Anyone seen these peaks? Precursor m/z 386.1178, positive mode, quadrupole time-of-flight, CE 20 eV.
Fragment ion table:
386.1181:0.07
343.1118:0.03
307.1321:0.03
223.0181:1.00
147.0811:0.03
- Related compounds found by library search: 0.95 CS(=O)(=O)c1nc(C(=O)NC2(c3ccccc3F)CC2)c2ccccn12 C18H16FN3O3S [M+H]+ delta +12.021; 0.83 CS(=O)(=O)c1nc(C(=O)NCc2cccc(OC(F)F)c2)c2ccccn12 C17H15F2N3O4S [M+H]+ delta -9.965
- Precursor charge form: [M+H]+
- Enter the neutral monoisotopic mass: 385.1096
- Identify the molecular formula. C19H19N3O4S
- Product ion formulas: 307.1321 C18H17N3O2+
- What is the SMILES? COc1cccc(C2(NC(=O)c3nc(S(C)(=O)=O)n4ccccc34)CC2)c1
- Compound: 3-methanesulfonyl-N-[1-(3-methoxyphenyl)cyclopropyl]imidazo[1,5-a]pyridine-1-carboxamide
